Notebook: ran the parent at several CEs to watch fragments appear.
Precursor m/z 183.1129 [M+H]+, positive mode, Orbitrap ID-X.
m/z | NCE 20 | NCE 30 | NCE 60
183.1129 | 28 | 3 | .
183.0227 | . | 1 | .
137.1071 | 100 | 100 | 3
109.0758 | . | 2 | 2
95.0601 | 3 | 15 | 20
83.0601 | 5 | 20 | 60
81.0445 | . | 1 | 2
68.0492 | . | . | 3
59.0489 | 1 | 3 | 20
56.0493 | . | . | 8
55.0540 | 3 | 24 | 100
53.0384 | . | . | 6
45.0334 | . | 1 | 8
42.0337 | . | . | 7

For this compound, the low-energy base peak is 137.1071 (C8H13N2+) and the high-energy base peak is 55.0540 (C4H7+).
1. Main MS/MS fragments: 137.1071 C8H13N2+; 95.0601 C5H7N2+; 83.0601 C4H7N2+; 59.0489 C3H7O+; 55.0540 C4H7+
2. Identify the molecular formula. C9H14N2O2
3. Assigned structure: c1c(C)cnn1C(C(=O)O)C(C)C
